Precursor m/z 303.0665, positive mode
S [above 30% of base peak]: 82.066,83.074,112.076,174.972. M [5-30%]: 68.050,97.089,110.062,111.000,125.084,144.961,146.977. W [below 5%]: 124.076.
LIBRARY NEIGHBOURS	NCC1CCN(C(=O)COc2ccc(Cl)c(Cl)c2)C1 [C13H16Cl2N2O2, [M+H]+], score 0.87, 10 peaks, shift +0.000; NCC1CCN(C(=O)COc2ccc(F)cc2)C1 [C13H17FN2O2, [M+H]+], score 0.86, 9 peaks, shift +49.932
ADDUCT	[M+H]+
CANDIDATE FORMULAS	C13H16Cl2N2O2 (+1.1 ppm), C9H17ClFN2O4P (-2.1 ppm), C11H11F5O4 (+4.9 ppm), C10H20FO3PS2 (+5.5 ppm), C14H8F2N4O2 (-7.6 ppm); 66 CHNOPSFCl formulas within 10 ppm
FORMULA	C13H16Cl2N2O2
SMILES	NCC1CCN(C(=O)COc2cc(Cl)ccc2Cl)C1
INSTRUMENT	Bruker timsTOF Pro 2
COLLISION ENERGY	40 eV
CCS	165.2
